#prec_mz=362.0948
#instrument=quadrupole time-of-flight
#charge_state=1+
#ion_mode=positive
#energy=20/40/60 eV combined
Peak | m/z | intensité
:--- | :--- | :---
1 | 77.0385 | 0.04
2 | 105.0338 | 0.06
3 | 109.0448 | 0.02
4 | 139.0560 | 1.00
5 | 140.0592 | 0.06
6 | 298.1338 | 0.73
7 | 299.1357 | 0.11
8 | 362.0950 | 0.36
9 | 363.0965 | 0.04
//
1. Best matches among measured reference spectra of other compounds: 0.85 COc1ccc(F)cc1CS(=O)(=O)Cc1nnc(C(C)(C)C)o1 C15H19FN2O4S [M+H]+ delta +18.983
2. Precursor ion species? [M+Na]+
3. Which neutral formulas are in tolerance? C15H18FN3O3S (+0.9 ppm), C15H21N3O2S2 (-5.7 ppm), C11H14FN9OS (+8.8 ppm); 73 CHNOPSFCl formulas within 10 ppm
4. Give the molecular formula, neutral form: C15H18FN3O3S
5. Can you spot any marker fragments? 109.0448 = fluorobenzyl; 77.0385 = phenyl
6. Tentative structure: COc1ccc(CS(=O)(=O)c2nnc3n2CCCCC3)cc1F
